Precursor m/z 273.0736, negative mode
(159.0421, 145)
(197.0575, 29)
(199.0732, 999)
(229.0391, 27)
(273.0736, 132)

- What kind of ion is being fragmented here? [M-H]-
- Proposed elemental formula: C13H13F3O3
- Precursor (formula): C13H12F3O3-
- Exercise: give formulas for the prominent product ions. 199.0732 C11H10F3-, 159.0421 C8H6F3-
- Predicted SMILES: O=C(O)C1(Cc2ccc(C(F)(F)F)cc2)CCOC1
- Instrument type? Orbitrap ID-X
- CE: NCE 30%
